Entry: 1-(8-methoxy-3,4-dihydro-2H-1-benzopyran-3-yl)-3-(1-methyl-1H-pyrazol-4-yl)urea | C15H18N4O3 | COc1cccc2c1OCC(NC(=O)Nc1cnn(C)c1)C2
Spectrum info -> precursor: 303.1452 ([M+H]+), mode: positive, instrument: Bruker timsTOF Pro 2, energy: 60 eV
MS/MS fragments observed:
# Peak m/z;I;Ion
103.0544;100;C8H7+
124.0518;64;C5H6N3O+
91.0551;34;C7H7+
77.0392;33;C6H5+
122.0374;24;C5H4N3O+
137.0612;21;C8H9O2+
120.0574;16;
105.0702;14;C8H9+
82.0527;11;C4H6N2+
94.0424;11;C4H4N3+
108.0558;10;C5H6N3+
79.0551;10;C6H7+
135.0815;8;C9H11O+
96.0565;8;C4H6N3+
119.0507;7;C8H7O+
81.0453;6;C4H5N2+
95.0497;6;C6H7O+
109.0654;6;C7H9O+
115.0537;5;
107.0510;5;C7H7O+
